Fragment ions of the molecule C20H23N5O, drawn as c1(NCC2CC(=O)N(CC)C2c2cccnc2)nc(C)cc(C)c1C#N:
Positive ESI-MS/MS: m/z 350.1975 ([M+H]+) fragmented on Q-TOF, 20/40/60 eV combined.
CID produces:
> 30 %: [160.088	191.119	350.199]
5–30 %: [104.050	117.058	118.066	130.066	131.062	133.078	146.061]
≤ 5 %: [77.039	120.081	132.081	203.119]
CCS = 187.3
